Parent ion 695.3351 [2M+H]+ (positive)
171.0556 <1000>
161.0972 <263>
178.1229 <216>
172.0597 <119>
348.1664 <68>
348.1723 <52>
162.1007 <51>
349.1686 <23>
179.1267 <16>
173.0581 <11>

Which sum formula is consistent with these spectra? C21H21N3O2
Assigned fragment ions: 178.1229 C11H16NO+; 171.0556 C10H7N2O+; 161.0972 C11H13O+
Which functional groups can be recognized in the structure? methoxy; urea; benzene ring; pyridine; pyrrolidine
Identified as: N-(isoquinolin-5-yl)-2-(4-methoxyphenyl)pyrrolidine-1-carboxamide
Can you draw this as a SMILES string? COc1ccc(C2CCCN2C(=O)Nc2cccc3cnccc23)cc1
Instrument: Bruker timsTOF Pro 2
Which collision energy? 60 eV
Collision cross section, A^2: 269.6
